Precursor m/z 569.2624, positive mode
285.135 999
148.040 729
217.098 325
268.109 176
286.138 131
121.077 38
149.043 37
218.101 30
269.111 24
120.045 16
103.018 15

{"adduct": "[2M+H]+", "formula": "C15H16N4O2", "rdbe": "10", "smiles": "NC(=O)c1ccc(C(=O)N2CCCC2c2cn[nH]c2)cc1", "name": "4-[2-(1H-pyrazol-4-yl)pyrrolidine-1-carbonyl]benzamide", "instrument": "Bruker timsTOF Pro 2", "collision_energy": "stepped 20/40/60 eV", "ccs": "230.1"}
